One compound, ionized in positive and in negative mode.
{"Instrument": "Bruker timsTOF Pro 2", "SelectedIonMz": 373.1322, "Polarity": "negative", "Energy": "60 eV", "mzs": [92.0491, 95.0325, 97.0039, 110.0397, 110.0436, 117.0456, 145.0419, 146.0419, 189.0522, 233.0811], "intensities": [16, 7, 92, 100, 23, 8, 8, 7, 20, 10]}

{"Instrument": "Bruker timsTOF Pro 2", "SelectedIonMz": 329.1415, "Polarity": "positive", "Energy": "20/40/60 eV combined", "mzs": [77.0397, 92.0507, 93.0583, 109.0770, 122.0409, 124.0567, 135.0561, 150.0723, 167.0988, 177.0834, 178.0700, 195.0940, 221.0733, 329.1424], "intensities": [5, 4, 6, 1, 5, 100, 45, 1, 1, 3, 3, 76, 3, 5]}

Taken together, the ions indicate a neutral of 328.1340 from 373.1322 as [M+HCOO]-; 328.1342 from 329.1415 as [M+H]+.
{"formula": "C17H17FN4O2", "fragments": "from the [M+H]+ precursor, 195.0940 C10H12FN2O+, 124.0567 C7H7FN+, 122.0409 C7H5FN+", "smiles": "O=C(NCc1cccnc1)NC1CCN(c2ccccc2F)C1=O"}
